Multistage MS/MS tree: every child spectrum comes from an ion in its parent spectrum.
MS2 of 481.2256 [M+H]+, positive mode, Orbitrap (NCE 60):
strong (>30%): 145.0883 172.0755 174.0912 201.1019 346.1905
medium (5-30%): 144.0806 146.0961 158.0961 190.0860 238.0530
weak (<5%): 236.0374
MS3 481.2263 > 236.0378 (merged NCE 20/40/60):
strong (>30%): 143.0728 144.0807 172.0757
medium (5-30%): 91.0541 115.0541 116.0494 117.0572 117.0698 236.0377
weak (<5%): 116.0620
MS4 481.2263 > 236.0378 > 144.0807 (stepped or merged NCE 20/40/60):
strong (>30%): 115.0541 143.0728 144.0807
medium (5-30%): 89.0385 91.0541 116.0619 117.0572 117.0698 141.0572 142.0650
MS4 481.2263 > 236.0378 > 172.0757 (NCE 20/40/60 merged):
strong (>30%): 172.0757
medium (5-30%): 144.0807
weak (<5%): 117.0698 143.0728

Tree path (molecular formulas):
C26H33N4O3S+ -(C15H23N3)-> C11H10NO3S+ -(CO3S)-> C10H10N+
C26H33N4O3S+ -(C15H23N3)-> C11H10NO3S+ -(O2S)-> C11H10NO+
Give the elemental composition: C26H32N4O3S
Identified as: N-[2-(5-METHYL-1H-INDOL-3-YL)ETHYL]-4-(PYRROLIDIN-1-YL)-3-(PYRROLIDINE-1-SULFONYL)BENZAMIDE
Inferred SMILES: Cc1ccc2[nH]cc(CCNC(=O)c3ccc(N4CCCC4)c(S(=O)(=O)N4CCCC4)c3)c2c1
